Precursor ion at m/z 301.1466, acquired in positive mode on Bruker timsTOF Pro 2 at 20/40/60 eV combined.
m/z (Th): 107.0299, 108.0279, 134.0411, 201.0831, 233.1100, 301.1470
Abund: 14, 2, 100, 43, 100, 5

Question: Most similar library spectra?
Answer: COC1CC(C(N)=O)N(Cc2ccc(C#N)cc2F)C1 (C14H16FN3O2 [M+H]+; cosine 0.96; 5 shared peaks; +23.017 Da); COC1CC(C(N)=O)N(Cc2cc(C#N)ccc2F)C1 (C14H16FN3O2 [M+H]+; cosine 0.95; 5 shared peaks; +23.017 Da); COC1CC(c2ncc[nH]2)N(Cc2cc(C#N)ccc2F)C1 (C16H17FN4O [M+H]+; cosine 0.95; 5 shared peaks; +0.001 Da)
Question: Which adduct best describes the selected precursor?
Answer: [M+H]+
Question: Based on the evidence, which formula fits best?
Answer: C16H17FN4O
Question: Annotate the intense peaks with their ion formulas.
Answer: 233.1100 C13H14FN2O+, 201.0831 C12H10FN2+, 134.0411 C8H5FN+, 107.0299 C7H4F+
Question: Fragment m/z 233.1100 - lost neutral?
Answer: C3H4N2
Question: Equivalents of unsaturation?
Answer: 10
Question: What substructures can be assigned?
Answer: methoxy, tertiary amine, nitrile, benzene ring, pyrrolidine, imidazole, aryl fluoride
Question: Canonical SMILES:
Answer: COC1CC(c2ncc[nH]2)N(Cc2cccc(C#N)c2F)C1
